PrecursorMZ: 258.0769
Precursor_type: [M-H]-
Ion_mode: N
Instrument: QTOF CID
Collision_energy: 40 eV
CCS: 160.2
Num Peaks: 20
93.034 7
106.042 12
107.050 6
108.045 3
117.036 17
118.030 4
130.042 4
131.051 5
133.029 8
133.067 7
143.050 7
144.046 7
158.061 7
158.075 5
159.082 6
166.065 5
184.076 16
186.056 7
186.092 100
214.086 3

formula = C14H13NO4
smiles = O=C(O)C1CCCN1C(=O)c1coc2ccccc12
